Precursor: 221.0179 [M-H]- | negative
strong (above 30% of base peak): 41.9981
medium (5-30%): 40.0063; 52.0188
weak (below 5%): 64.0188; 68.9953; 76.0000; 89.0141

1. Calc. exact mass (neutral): 222.0252
2. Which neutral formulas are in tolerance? C7H5F3N2O3 (-0.2 ppm), C8H9F2O3P (-2.5 ppm), C5H10N4O2S2 (+3.0 ppm), C9H9ClF2O2 (-3.3 ppm), C10H4F2N2O2 (+4.9 ppm); 8 CHNOPSFCl formulas within 5 ppm
3. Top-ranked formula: C7H5F3N2O3
4. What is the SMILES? O=C(O)C1CC1c1nc(C(F)(F)F)no1
5. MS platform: Orbitrap ID-X
6. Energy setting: NCE 60%
